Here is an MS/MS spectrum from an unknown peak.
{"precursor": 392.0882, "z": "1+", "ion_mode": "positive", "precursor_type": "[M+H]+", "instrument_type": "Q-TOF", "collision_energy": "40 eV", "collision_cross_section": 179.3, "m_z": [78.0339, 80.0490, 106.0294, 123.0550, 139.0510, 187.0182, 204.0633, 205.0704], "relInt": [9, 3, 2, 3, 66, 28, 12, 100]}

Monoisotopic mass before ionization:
391.0802
Ion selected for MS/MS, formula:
C18H16F2N3O3S+
Main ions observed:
204.0633 C12H8F2N+; 123.0550 C6H7N2O+; 78.0339 C5H4N+
Label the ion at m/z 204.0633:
C12H8F2N+
Precursor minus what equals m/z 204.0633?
C6H8N2O3S
Molecular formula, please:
C18H15F2N3O3S
Note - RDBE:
12
List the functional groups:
amide, aniline nitrogen, sulfonamide, benzene ring, aryl fluoride
State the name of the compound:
4-({4',5-difluoro-[1,1'-biphenyl]-2-yl}sulfamoyl)-1-methyl-1H-pyrrole-2-carboxamide
Enter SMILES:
Cn1cc(S(=O)(=O)Nc2ccc(F)cc2-c2ccc(F)cc2)cc1C(N)=O
